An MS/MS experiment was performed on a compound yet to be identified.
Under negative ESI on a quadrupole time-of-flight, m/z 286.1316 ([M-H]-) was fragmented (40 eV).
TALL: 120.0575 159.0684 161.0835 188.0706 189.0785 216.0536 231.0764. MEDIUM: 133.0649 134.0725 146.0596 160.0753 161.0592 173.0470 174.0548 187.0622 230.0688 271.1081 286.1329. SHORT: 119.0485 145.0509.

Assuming [M-H]-, what neutral mass results? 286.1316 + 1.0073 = 287.1389 Da.
Within 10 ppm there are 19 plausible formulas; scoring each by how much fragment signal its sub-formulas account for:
C9H20F3N5S -1.0 ppm, 45%
C14H17N5O2 +2.3 ppm, 99%
C14H25NOS2 +3.9 ppm, 56%
C9H18ClN9 +5.2 ppm, 87%
C13H21NO6 +6.9 ppm, 53%
Result: C14H17N5O2 explains the most MS/MS signal at +2.3 ppm, RDBE 9.
Subformula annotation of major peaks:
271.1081 C13H13N5O2-, loss of a methyl radical (CH3)
231.0764 C10H9N5O2-, loss of C4H7
230.0688 C10H8N5O2-, loss of C4H8
216.0536 C9H6N5O2-, loss of C5H10
Substructure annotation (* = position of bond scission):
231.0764 *n1c(=O)c2c(nc3[nH]c(C)c(C)n32)n(C)c1=O
230.0688 *n1c(=O)c2c(nc3[nH]c(C)c(C)n32)n(C)c1=O
Conclusion: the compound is CC=CCn1c(=O)c2c(nc3[nH]c(C)c(C)n32)n(C)c1=O, formula C14H17N5O2.
